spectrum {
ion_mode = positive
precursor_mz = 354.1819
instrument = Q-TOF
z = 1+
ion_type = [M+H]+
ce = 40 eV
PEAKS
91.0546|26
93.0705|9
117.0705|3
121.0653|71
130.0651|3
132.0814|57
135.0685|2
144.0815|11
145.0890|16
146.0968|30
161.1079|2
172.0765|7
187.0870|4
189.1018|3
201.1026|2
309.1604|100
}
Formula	C20H23N3O3
Smiles	COc1ccccc1CNC(=O)CN1CCc2ccccc2C1C(N)=O
